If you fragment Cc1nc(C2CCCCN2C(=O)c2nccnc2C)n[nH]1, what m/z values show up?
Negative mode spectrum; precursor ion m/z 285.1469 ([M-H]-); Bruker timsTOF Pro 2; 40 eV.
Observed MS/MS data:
strong (>30%): 132.056 148.088
medium (5-30%): 93.045 121.065 136.051 191.093
weak (<5%): 95.048 146.073 163.097
